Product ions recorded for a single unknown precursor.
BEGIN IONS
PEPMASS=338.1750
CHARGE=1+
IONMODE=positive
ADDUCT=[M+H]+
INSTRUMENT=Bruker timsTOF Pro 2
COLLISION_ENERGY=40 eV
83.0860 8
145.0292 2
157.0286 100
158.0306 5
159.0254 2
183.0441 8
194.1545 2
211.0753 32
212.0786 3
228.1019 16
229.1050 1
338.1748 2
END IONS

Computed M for [M+H]+: 338.1750 - 1.0073 = 337.1677
Elemental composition C16H24ClN5O (+2.3 ppm, RDBE 7), picked from 36 formulas within 10 ppm.
Proposed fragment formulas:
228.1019 C9H15ClN5+, loss of C7H10O
211.0753 C9H12ClN4+, loss of C7H13NO
183.0441 C7H8ClN4+, loss of C9H17NO
157.0286 C5H6ClN4+, loss of C11H19NO
83.0860 C6H11+, loss of C10H14ClN5O
Substructure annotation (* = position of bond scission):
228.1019 *NC1CCN(c2ncnc(N)c2Cl)CC1
211.0753 *C1CCN(c2ncnc(N)c2Cl)CC1
83.0860 *CC1CCCC1
Identified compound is N-[1-(6-amino-5-chloropyrimidin-4-yl)piperidin-4-yl]-2-cyclopentylacetamide; C16H24ClN5O; Nc1ncnc(N2CCC(NC(=O)CC3CCCC3)CC2)c1Cl
